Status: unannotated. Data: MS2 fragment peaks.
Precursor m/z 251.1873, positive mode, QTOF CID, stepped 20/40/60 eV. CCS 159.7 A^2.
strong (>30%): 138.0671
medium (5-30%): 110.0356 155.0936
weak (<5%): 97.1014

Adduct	[M+H]+
Formula	C13H22N4O
Smiles	n1(CC)nc(C)c(C(=O)NC(C)(C)C2CCC2)n1
